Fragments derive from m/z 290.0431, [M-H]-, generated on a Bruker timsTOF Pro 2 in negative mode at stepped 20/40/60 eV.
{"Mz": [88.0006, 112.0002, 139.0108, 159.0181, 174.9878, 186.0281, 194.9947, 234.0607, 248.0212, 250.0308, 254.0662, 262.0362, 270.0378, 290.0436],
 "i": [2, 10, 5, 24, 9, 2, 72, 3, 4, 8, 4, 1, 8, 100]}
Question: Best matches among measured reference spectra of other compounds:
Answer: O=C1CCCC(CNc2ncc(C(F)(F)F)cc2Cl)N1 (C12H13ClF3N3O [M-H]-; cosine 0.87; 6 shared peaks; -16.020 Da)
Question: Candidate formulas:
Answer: C7H12F3N3O4S (+1.1 ppm), C10H9ClF3N5 (+1.8 ppm), C12H9N3O6 (+4.3 ppm), C9H13N3O6S (-7.3 ppm); 54 CHNOPSFCl formulas within 10 ppm
Question: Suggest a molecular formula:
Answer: C10H9ClF3N5
Question: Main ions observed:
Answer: 270.0378 C10H7ClF2N5-; 254.0662 C10H7F3N5-; 250.0308 C10H6ClFN5-; 194.9947 C6H3ClF3N2-; 174.9878 C6H2ClF2N2-; 159.0181 C6H2F3N2-; 139.0108 C6HF2N2-
Question: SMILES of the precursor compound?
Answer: FC(F)(F)c1cnc(NCCc2c[nH]nn2)c(Cl)c1
